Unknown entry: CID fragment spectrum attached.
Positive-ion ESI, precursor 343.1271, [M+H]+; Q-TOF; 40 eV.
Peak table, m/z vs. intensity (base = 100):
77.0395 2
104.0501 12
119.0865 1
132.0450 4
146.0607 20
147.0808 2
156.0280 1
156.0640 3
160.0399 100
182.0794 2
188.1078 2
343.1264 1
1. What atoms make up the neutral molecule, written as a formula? C16H17F3N2O3
2. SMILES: Cc1nc2ccc(C(=O)N3CC(C(F)(F)F)OC(C)(C)C3)cc2o1
